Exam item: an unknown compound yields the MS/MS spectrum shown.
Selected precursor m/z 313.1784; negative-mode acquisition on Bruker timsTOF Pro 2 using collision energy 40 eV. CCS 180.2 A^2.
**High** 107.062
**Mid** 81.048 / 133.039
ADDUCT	[M-H]-
FORMULA	C16H22N6O
SMILES	Cc1cc(NC(=O)N2CCN(C)C(c3nccn3C)C2)ccn1
